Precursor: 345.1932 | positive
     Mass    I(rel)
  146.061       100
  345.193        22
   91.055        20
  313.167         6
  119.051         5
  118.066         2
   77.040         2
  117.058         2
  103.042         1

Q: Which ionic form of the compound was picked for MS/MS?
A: [M+H]+
Q: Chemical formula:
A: C18H24N4O3
Q: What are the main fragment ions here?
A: 313.167 C17H21N4O2+, 146.061 C9H8NO+, 119.051 C8H7O+, 91.055 C7H7+
Q: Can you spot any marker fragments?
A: 91.055 = benzyl/tropylium, 77.040 = phenyl
Q: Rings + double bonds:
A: 9
Q: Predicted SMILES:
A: COCCN1C(=O)NC2CN(Cc3ccc(OC)c(C#N)c3)CCC21
Q: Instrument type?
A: Bruker timsTOF Pro 2
Q: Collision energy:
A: 20/40/60 eV combined
Q: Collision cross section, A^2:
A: 191.2
